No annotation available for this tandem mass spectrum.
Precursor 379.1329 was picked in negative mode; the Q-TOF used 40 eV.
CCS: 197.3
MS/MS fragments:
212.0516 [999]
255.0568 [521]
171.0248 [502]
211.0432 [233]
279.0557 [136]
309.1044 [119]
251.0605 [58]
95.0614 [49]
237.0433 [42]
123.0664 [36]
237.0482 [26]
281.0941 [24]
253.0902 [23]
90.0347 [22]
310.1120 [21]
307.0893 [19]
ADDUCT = [M-H]-
FORMULA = C19H17FN6O2
RDBE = 14
GROUPS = amide, benzene ring, aryl fluoride
SMILES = CCCC(NC(=O)c1ccc2noc(-c3ccc(F)cc3)c2c1)c1nnn[nH]1
